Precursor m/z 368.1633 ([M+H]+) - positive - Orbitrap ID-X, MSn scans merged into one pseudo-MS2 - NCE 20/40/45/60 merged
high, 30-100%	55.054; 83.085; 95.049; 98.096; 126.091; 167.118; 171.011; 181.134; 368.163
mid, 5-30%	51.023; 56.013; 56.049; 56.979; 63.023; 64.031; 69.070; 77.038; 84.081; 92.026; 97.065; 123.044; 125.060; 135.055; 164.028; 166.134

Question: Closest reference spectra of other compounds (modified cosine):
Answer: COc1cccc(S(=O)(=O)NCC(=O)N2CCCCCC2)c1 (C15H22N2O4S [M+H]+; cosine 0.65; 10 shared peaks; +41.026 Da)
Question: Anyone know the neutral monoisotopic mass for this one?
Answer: 367.1566
Question: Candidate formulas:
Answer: C17H25N3O4S (-1.5 ppm), C12H25F4N3O3S (+2.0 ppm), C18H26NO5P (+3.2 ppm), C17H28ClF2NOS (+3.3 ppm); 36 CHNOPSFCl formulas within 5 ppm
Question: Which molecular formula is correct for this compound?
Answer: C17H25N3O4S
Question: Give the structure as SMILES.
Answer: COc1ccc(S(=O)(=O)N2CC(NC(=O)N3CCC(C)CC3)C2)cc1
